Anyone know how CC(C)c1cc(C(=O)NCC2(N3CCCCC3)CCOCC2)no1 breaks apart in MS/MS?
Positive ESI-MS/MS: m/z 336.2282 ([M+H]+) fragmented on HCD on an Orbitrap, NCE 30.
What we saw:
| No. | m/z | RelativeIntensity | annotation |
| ----- | ----- | ----- | ----- |
| 1 | 86.096 | 100 | C5H12N+ |
| 2 | 97.064 | 50 | C6H9O+ |
| 3 | 155.081 | 13 | C7H11N2O2+ |
| 4 | 221.128 | 24 | C12H17N2O2+ |
| 5 | 251.139 | 17 | C13H19N2O3+ |
| 6 | 336.228 | 13 | C18H30N3O3+ |
